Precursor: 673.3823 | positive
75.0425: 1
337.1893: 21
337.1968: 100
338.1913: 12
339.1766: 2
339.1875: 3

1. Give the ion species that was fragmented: [2M+H]+
2. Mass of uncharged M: 336.1871
3. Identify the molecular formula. C18H28N2O2S
4. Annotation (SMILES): CC(C)(C)CC(=O)N1CCC(C(=O)NCCc2cccs2)CC1
5. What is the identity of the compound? 1-(3,3-dimethylbutanoyl)-N-[2-(thiophen-2-yl)ethyl]piperidine-4-carboxamide
6. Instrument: Bruker timsTOF Pro 2
7. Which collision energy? 20 eV
8. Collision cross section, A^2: 271.6
